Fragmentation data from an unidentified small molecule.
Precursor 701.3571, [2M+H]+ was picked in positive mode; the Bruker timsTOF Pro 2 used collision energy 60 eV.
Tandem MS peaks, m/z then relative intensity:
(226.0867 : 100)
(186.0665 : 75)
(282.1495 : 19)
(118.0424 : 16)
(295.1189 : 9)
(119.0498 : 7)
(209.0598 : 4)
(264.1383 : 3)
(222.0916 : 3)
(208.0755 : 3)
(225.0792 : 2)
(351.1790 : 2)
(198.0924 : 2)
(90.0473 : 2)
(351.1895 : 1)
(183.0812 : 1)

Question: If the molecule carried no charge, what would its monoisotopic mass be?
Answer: 350.1743
Question: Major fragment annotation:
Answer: 295.1189 C16H15N4O2+, 282.1495 C18H20NO2+, 264.1383 C18H18NO+, 226.0867 C14H12NO2+, 222.0916 C15H12NO+, 209.0598 C14H9O2+, 186.0665 C10H8N3O+, 119.0498 C8H7O+
Question: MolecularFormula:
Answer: C20H22N4O2
Question: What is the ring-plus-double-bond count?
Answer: 12
Question: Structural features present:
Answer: amide, phenol, benzene ring
Question: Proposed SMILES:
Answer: CC(C)(C)c1ccc(O)c(NC(=O)c2cccc(Cn3cncn3)c2)c1
